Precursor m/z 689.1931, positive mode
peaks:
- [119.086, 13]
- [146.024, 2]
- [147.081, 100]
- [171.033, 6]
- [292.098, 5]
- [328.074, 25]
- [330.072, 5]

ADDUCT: [2M+H]+
FORMULA: C18H17ClN2O3
PRECURSOR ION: C36H35Cl2N4O6+
SMILES: Cc1cc2c(cc1C)C(C(=O)Nc1cc(C(N)=O)ccc1Cl)CO2
INSTRUMENT: Bruker timsTOF Pro 2
COLLISION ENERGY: 60 eV
CCS: 241.4
